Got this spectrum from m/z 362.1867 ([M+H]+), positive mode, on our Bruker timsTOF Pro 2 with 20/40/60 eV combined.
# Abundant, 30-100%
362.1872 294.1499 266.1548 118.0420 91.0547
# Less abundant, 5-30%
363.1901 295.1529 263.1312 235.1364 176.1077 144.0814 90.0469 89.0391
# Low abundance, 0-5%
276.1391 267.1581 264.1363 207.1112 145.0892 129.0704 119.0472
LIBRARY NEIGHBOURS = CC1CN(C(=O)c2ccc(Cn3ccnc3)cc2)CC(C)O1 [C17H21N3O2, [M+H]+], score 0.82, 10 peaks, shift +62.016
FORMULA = C22H23N3O2
GROUPS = amide, alcohol, benzene ring, pyrrolidine, imidazole
SMILES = O=C(c1ccc(Cn2ccnc2)cc1)N1CCC(CO)(c2ccccc2)C1
